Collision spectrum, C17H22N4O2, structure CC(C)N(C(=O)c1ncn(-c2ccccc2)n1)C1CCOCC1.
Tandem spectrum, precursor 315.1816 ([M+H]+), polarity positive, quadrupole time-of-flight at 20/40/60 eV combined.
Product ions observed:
Minor (<5%): m/z 77.039 [C6H5+], 171.067 [C9H7N4+]
Intermediate (5-30%): m/z 117.046, 189.078 [C9H9N4O+], 190.067, 273.136 [C14H17N4O2+], 315.183 [C17H23N4O2+]
Dominant (>30%): m/z 172.052 [C9H6N3O+], 231.125 [C12H15N4O+]
